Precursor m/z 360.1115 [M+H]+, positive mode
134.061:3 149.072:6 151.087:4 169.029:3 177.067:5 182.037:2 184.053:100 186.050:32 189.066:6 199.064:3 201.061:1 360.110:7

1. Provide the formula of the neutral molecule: C18H18ClN3O3
2. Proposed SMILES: COc1cc(Cl)c(C)cc1NCc1nc(-c2ccccc2OC)no1
3. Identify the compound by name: 4-chloro-2-methoxy-N-{[3-(2-methoxyphenyl)-1,2,4-oxadiazol-5-yl]methyl}-5-methylaniline
4. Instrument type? Bruker timsTOF Pro 2
5. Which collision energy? 20 eV
6. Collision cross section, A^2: 179.8
